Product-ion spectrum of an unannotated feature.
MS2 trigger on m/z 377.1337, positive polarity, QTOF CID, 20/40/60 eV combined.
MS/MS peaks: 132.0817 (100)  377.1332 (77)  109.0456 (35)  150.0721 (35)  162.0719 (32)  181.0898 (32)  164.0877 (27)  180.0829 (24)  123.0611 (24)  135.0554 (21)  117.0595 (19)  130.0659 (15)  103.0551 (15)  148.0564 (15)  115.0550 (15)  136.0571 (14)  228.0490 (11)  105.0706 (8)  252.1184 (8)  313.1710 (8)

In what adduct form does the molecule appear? [M+H]+
Any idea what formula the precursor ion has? C19H22FN2O3S+
Which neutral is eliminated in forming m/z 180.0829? C9H11NO2S
Can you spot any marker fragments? 109.0456 = fluorobenzyl
State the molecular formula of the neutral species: C19H21FN2O3S
Inferred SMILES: O=S(=O)(N1CCc2ccccc2C1)N1CCOC(c2ccc(F)cc2)C1
